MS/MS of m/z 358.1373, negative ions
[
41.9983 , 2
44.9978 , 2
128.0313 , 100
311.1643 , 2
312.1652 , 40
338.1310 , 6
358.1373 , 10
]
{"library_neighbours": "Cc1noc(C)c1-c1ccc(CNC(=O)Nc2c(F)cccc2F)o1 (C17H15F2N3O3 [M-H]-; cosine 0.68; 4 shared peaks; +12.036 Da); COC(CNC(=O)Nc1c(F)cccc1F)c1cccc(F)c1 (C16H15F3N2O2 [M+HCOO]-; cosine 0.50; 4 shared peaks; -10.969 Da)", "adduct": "[M-H]-", "neutral_mass": "359.1445", "candidate_formulas": "C19H19F2N3O2 (+0.1 ppm), C24H22ClN (+1.4 ppm), C14H20ClF2N7 (+2.5 ppm); 38 CHNOPSFCl formulas within 5 ppm", "formula": "C19H19F2N3O2", "precursor_ion": "C19H18F2N3O2-", "fragments": "338.1310 C19H17FN3O2-, 128.0313 C6H4F2N-", "neutral_losses": "FH (hydrogen fluoride) to 338.1310", "groups": "lactam; urea; benzene ring; aryl fluoride", "smiles": "Cc1ccc(N2CC(CNC(=O)Nc3c(F)cccc3F)CC2=O)cc1", "instrument": "Orbitrap ID-X", "collision_energy": "NCE 20"}
